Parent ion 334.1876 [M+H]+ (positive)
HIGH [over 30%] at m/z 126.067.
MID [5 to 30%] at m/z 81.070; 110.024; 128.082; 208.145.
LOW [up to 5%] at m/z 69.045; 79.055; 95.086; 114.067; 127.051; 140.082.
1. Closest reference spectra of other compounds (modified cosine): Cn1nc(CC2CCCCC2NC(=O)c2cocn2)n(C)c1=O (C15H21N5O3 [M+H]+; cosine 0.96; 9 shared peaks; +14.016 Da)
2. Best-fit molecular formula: C16H23N5O3
3. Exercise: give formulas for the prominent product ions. 208.145 C11H18N3O+, 128.082 C5H10N3O+, 126.067 C5H8N3O+, 110.024 C5H4NO2+, 81.070 C6H9+
4. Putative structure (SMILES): c1(=O)n(C)nc(CC2CCCCC2NC(=O)c2nocc2C)n1C
5. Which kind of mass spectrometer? Bruker timsTOF Pro 2
6. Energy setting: 40 eV
7. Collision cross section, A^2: 181.3
